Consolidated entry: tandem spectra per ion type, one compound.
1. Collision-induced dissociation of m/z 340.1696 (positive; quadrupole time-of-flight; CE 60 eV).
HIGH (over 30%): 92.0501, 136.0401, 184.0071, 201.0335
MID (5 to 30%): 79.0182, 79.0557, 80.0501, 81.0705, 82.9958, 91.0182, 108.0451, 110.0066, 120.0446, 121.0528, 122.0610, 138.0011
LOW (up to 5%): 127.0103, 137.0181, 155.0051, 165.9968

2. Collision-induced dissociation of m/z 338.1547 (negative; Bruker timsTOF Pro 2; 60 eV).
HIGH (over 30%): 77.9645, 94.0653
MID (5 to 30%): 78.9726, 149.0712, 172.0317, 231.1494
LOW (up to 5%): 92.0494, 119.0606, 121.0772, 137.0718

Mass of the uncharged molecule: 339.1623 from 340.1696 as [M+H]+, 339.1620 from 338.1547 as [M-H]-.
Q: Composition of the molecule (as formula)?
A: C16H25N3O3S
Q: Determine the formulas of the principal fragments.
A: from the [M-H]- precursor, 231.1494 C14H19N2O-, 149.0712 C8H9N2O-, 94.0653 C6H8N-, 78.9726 HNO2S-, 77.9645 NO2S-
Q: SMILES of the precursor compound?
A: Cc1[nH]c(C(=O)N2CC3(CCC3)C2C(C)C)c(C)c1S(N)(=O)=O
Q: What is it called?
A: 2,4-dimethyl-5-[1-(propan-2-yl)-2-azaspiro[3.3]heptane-2-carbonyl]-1H-pyrrole-3-sulfonamide
